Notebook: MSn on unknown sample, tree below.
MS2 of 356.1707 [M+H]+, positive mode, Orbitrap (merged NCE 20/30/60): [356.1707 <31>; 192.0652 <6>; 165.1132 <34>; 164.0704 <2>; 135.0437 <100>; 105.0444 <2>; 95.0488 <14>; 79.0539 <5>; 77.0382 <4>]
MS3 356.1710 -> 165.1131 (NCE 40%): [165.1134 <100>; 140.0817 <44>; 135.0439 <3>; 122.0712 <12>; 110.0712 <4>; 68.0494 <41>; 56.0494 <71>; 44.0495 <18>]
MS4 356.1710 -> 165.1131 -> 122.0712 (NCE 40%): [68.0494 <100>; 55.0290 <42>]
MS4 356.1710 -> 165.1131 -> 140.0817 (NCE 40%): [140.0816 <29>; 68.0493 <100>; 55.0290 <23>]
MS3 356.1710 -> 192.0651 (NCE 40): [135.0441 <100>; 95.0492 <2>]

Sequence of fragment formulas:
C18H22N5O3+ -(C10H9NO3)-> C8H13N4+ -(C2H5N)-> C6H8N3+
C18H22N5O3+ -(C8H12N4)-> C10H10NO3+
FORMULA	C18H21N5O3
SMILES	COc1ccccc1C(=O)NCC(=O)N1CCn2c(nnc2C2CC2)C1
